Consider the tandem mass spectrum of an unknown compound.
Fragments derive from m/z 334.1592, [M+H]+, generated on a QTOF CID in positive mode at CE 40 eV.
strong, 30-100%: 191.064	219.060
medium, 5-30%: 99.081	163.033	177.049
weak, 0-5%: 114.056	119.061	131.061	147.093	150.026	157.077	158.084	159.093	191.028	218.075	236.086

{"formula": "C17H23N3O2S", "smiles": "C1CCC(C)(NC(=O)CSc2nc3ccccc3n2CC)CO1", "name": "2-[(1-ethyl-1H-1,3-benzodiazol-2-yl)sulfanyl]-N-(3-methyloxan-3-yl)acetamide"}
